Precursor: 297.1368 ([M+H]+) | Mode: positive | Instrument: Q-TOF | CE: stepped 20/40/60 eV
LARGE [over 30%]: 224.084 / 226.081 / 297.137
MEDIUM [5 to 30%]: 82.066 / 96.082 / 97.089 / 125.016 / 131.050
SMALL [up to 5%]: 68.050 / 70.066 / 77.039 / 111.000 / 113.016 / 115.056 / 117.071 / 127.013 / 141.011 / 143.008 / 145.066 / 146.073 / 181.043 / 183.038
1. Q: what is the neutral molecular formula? C15H21ClN2O2
2. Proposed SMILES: CNC(=O)CCN1CCC(Oc2ccccc2Cl)CC1
